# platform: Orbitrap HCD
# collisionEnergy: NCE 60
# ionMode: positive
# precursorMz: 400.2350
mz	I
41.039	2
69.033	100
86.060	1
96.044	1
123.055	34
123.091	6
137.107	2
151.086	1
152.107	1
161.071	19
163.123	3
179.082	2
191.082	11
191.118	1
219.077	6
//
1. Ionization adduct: [M+H]+
2. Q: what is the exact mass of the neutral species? 399.2270
3. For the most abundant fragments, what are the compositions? 161.071 C9H9N2O+, 123.055 C6H7N2O+, 69.033 C4H5O+
4. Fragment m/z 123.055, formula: C6H7N2O+
5. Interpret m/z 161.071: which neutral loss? C12H21N3O2
6. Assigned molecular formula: C21H29N5O3
7. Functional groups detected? amide; pyridine; pyrazole
8. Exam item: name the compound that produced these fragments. N-[6-({METHYL[3-(1,3,5-TRIMETHYL-1H-PYRAZOL-4-YL)PROPYL]CARBAMOYL}METHOXY)PYRIDIN-3-YL]CYCLOPROPANECARBOXAMIDE
9. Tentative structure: O=C(Nc1ccc(OCC(=O)N(C)CCCc2c(C)nn(C)c2C)nc1)C1CC1
